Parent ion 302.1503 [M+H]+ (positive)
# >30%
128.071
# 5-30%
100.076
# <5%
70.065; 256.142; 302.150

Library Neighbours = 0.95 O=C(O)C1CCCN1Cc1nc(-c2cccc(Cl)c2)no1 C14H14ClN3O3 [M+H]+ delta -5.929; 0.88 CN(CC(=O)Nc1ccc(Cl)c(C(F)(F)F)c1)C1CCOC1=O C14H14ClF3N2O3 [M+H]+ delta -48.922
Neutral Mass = 301.1426
Candidate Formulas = C16H19N3O3 (+1.3 ppm), C10H25Cl2N5O (-2.0 ppm), C10H20N7O2P (+4.7 ppm), C11H19F4N3O2 (+5.6 ppm), C11H25F2N3S2 (-9.2 ppm); 31 CHNOPSFCl formulas within 10 ppm
Formula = C16H19N3O3
Fragments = 128.071 C6H10NO2+; 100.076 C5H10NO+
Smiles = Cc1ccccc1Cc1noc(CN2CCCC2C(=O)O)n1
Instrument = Bruker timsTOF Pro 2
Collision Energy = 20 eV
Ccs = 166.3
